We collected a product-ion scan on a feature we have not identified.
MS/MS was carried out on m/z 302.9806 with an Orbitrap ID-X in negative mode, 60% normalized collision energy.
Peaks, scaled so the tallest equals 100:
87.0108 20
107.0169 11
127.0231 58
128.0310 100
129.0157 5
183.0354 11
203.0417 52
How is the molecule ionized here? [M-H]-. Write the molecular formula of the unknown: C11H7ClF2N2O2S. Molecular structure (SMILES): c1(F)ccc(NS(=O)(=O)c2cccnc2Cl)cc1F. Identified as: 2-chloro-N-(3,4-difluorophenyl)-3-pyridinesulfonamide.
